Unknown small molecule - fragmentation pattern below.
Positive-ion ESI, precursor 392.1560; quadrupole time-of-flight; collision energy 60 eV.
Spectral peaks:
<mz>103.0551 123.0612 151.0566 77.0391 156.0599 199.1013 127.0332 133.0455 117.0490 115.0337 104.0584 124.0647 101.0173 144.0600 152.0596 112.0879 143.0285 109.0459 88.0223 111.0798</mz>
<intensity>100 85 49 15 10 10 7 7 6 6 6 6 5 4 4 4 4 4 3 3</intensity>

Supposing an [M+H]+ ion, M works out to 392.1560 - 1.0073 = 391.1487 Da.
Of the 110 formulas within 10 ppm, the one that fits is C18H22FN5O2S (+2.3 ppm, RDBE 10).
The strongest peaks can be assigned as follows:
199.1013 C8H15N4S+, loss of C10H8FNO2
133.0455 C9H6F+, loss of C9H17N5O2S
123.0612 C8H8F+, loss of C10H15N5O2S
112.0879 C5H10N3+, loss of C13H13FN2O2S
109.0459 C7H6F+, loss of C11H17N5O2S; fluorobenzyl
101.0173 C3H5N2S+, loss of C15H18FN3O2
77.0391 C6H5+, loss of C12H18FN5O2S; phenyl
Fragment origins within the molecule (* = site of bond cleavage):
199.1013 *N1CCN(c2nc(CC)ns2)CC1
101.0173 *Cc1nsc(*)n1
So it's CCc1nsc(N2CCN(C(=O)NC3CCOc4ccc(F)cc43)CC2)n1, which fits C18H22FN5O2S.
